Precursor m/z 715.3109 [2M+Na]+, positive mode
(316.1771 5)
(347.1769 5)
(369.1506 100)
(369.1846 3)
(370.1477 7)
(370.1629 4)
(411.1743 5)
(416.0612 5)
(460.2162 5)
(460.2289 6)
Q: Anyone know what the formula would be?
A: C15H21F3N4O2
Q: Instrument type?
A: Bruker timsTOF Pro 2
Q: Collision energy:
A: 20/40 eV combined
Q: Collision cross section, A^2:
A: 253.8
